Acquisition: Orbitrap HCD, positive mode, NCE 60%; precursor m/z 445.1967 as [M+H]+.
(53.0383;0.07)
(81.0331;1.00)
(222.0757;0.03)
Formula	C23H28N2O7
Fragments	81.0331 C5H5O+, 53.0383 C4H5+
Smiles	COc1cc(NC(=O)C2C3C=CC4(CN(CC5CCCO5)C(=O)C24)O3)cc(OC)c1OC
